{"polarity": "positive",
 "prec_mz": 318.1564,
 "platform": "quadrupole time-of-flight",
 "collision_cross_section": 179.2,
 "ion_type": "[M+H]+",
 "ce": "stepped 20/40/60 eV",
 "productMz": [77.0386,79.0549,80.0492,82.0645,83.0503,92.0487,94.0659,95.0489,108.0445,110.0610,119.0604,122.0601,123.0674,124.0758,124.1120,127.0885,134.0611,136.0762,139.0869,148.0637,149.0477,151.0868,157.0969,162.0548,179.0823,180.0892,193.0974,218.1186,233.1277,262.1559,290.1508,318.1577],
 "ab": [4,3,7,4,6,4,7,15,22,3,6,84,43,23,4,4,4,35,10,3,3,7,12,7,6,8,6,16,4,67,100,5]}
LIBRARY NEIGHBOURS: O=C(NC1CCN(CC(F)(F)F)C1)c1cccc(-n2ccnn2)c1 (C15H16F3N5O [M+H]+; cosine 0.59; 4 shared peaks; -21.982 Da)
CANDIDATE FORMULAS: C15H19N5O3 (+1.1 ppm), C8H25ClN7O2P (-1.5 ppm), C15H27NO2S2 (+2.5 ppm), C12H26ClF2N3S (-4.0 ppm), C10H25FN3O5P (-7.8 ppm); 31 CHNOPSFCl formulas within 10 ppm
FORMULA: C15H19N5O3
PRECURSOR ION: C15H20N5O3+
FRAGMENTS: 136.0762 C8H10NO+, 123.0674 C5H7N4+, 122.0601 C7H8NO+
RDBE: 9
SMILES: COc1ccc(NC(=O)Cn2nnnc2C2CCOCC2)cc1
